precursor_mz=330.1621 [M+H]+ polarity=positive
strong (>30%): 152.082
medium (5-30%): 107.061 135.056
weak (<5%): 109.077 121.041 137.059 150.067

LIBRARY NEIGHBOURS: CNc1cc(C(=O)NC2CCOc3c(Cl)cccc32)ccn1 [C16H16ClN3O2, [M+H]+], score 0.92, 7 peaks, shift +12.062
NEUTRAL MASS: 329.1540
FORMULA: C18H20FN3O2
FRAGMENTS: 107.061 C6H7N2+
SMILES: CNc1ccc(C(=O)NC2(c3ccc(F)cc3)CCOCC2)cn1
INSTRUMENT: Bruker timsTOF Pro 2
COLLISION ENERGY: 40 eV
CCS: 187.9
